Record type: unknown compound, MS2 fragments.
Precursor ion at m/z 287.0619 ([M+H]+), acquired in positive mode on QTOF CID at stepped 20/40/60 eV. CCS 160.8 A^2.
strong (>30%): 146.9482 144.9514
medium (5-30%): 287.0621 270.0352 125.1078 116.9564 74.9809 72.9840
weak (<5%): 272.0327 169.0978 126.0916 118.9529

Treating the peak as [M+H]+ leaves a neutral of 287.0619 - 1.0073 = 286.0546 Da.
Q: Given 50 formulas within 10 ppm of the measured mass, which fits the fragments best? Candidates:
C12H15ClN2O2S +1.2 ppm, 75%
C11H15N2O3PS +1.8 ppm, 75%
C8H16FN2O4PS -2.2 ppm, 73%
C12H15ClN2O2S or C11H15N2O3PS? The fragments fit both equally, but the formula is C12H15ClN2O2S (+1.2 ppm, RDBE 6).
Reading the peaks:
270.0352 C12H13ClNO2S+, loss of ammonia (H3N)
169.0978 C8H13N2O2+, loss of C4H3ClS
144.9514 C5H2ClOS+, loss of C7H14N2O
125.1078 C7H13N2+, loss of C5H3ClO2S
116.9564 C4H2ClS+, loss of C8H14N2O2
Likely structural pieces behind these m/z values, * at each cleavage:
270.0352 *C(=O)CC1CCN(C(=O)c2ccc(Cl)s2)CC1
169.0978 *C(=O)N1CCC(CC(N)=O)CC1
144.9514 *C(=O)c1ccc(Cl)s1
116.9564 *c1ccc(Cl)s1
Everything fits NC(=O)CC1CCN(C(=O)c2ccc(Cl)s2)CC1, a C12H15ClN2O2S molecule.
